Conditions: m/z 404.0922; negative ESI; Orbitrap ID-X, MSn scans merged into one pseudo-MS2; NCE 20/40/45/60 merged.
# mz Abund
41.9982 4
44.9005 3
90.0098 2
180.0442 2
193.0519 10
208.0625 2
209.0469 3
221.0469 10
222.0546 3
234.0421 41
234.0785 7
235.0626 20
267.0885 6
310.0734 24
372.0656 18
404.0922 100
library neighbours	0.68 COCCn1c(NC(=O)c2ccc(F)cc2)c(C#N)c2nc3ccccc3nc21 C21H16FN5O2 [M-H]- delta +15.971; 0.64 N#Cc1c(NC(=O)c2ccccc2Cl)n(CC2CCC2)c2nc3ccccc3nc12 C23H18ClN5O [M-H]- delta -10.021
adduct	[M-H]-
candidate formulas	C13H18Cl2FN9O (-0.2 ppm), C21H16ClN5O2 (+0.6 ppm), C11H22ClF2N7OS2 (+2.7 ppm), C19H20FN3O2S2 (+3.4 ppm), C12H20F4N5O2PS (-4.1 ppm); 91 CHNOPSFCl formulas within 5 ppm
formula	C21H16ClN5O2
fragments	372.0656 C20H11ClN5O-, 310.0734 C18H8N5O-, 267.0885 C14H11N4O2-, 235.0626 C13H7N4O-, 234.0785 C13H8N5-, 234.0421 C12H4N5O-, 221.0469 C12H5N4O-, 193.0519 C11H5N4-
smiles	COCCn1c(NC(=O)c2ccccc2Cl)c(C#N)c2nc3ccccc3nc21
